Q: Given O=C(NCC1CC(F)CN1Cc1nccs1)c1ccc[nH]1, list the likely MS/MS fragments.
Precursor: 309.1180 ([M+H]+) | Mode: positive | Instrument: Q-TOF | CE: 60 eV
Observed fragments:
(80.0500 145) | (82.0655 477) | (83.0609 30) | (86.0063 88) | (88.0564 67) | (93.0583 29) | (94.0292 999) | (94.0658 514) | (98.0064 673) | (102.0718 693) | (111.0925 370) | (112.0225 92) | (114.0721 407) | (131.0987 197) | (157.0791 50) | (199.0704 46)
Ion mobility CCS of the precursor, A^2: 166.9
